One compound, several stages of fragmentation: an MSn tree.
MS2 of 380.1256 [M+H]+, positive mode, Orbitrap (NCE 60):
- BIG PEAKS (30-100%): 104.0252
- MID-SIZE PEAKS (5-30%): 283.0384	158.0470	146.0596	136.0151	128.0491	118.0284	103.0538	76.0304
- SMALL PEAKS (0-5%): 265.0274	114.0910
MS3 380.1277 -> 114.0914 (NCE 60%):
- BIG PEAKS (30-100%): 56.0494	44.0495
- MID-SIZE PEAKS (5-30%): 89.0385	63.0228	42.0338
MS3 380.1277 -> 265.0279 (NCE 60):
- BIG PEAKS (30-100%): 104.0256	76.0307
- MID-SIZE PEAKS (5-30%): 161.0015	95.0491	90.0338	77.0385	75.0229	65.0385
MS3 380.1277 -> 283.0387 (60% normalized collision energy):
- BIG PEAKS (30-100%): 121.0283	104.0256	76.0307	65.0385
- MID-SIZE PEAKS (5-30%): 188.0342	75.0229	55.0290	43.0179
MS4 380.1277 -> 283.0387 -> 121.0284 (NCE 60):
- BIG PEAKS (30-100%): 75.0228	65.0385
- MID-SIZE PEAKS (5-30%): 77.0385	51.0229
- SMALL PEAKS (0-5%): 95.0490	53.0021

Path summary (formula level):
C17H22N3O5S+ -(C11H10N2O4S)-> C6H12NO+
C17H22N3O5S+ -(C6H13NO)-> C11H9N2O4S+
- what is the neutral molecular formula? C17H21N3O5S
- SMILES: Cc1cc(NS(=O)(=O)c2cccc(C(=O)N3CCOCC(C)C3)c2)no1
